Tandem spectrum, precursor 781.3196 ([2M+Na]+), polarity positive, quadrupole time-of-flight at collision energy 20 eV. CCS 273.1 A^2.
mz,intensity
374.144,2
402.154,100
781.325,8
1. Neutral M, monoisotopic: 379.1644
2. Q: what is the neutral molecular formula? C20H21N5O3
